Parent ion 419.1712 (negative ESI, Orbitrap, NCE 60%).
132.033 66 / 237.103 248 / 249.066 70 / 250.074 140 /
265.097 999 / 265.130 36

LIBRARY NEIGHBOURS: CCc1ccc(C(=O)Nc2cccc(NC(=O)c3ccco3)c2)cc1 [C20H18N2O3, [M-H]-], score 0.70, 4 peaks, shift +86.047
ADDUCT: [M-H]-
CANDIDATE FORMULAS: C13H25ClF4N8O (+2.1 ppm), C19H29FO9 (-2.6 ppm), C23H24N4O4 (-3.0 ppm), C19H20N10O2 (+3.3 ppm), C18H27ClF6N2 (+4.2 ppm); 75 CHNOPSFCl formulas within 5 ppm
FORMULA: C23H24N4O4
SMILES: Cn1c(=O)oc2ccc(-c3ccc(CC(C#N)NC(=O)C4CNCCCO4)cc3)cc21
NAME: brensocatib
